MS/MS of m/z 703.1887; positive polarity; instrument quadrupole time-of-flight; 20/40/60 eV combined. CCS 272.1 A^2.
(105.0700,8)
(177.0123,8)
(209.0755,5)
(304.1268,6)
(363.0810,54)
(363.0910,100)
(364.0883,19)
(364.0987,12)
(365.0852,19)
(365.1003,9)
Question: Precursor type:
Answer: [2M+Na]+
Question: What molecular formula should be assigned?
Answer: C17H16N4O2S
Question: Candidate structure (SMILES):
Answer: Cc1c(-c2ccccc2)[nH]c(SCc2nnc(C3CC3)o2)nc1=O
